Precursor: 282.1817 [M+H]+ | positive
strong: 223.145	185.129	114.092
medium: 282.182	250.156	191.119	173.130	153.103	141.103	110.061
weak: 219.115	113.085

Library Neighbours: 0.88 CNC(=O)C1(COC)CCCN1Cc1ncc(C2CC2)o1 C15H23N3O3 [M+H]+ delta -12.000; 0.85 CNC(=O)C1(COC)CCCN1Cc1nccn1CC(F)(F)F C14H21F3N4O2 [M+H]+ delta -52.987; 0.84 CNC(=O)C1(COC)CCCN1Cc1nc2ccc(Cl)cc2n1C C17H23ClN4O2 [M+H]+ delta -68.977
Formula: C14H23N3O3
Fragments: 250.156 C13H20N3O2+, 223.145 C12H19N2O2+, 191.119 C11H15N2O+, 185.129 C9H17N2O2+, 173.130 C8H17N2O2+, 153.103 C8H13N2O+, 114.092 C6H12NO+, 110.061 C6H8NO+
Smiles: CNC(=O)C1(COC)CCCN1Cc1nc(C)c(C)o1
Instrument: Bruker timsTOF Pro 2
Collision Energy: 20 eV
Ccs: 163.8
